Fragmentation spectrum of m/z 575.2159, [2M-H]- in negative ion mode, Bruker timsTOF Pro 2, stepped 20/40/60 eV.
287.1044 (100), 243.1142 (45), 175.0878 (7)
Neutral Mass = 288.1110
Formula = C15H16N2O4
Groups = carboxylic acid, amide, lactam, benzene ring
Smiles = O=C(O)C1CC1C(=O)Nc1cccc(N2CCCC2=O)c1
